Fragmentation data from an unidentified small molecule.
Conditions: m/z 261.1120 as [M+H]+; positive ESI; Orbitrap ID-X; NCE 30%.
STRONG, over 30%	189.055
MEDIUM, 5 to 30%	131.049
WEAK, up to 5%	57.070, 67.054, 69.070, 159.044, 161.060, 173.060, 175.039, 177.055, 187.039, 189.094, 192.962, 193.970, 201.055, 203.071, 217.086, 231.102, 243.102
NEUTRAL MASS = 260.1049
PRECURSOR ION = C15H17O4+
FRAGMENTS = 189.055 C11H9O3+; 159.044 C10H7O2+; 131.049 C9H7O+
FORMULA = C15H16O4
RDBE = 8
CLASS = Phenylpropanoids and polyketides > Coumarins and derivatives
NP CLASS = Shikimates and Phenylpropanoids > Coumarins
GROUPS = ketone, methoxy, benzene ring
SMILES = COc1ccc2ccc(=O)oc2c1CC(=O)C(C)C
NAME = Isomeranzin
